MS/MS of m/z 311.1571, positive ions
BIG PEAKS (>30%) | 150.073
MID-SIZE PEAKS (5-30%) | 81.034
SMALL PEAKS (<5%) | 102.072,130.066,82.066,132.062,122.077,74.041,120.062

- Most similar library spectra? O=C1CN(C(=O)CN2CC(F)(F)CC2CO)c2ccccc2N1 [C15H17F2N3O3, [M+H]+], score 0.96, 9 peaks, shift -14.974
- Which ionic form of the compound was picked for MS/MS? [M+H]+
- Exact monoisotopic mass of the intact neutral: 310.1493
- State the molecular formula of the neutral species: C16H20F2N2O2
- What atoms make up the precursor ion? C16H21F2N2O2+
- Unsaturation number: 7
- Proposed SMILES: C(=O)(CN1CC(F)(F)CC1CO)N1CCc2ccccc2C1
- Which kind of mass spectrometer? Bruker timsTOF Pro 2
- CE: 40 eV
- CCS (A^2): 173.1
